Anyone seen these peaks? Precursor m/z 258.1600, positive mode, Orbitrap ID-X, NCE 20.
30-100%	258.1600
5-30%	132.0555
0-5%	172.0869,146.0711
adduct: [M+H]+
formula: C15H19N3O
precursor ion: C15H20N3O+
smiles: N#Cc1cccnc1N1CCCC1C1CCCOC1
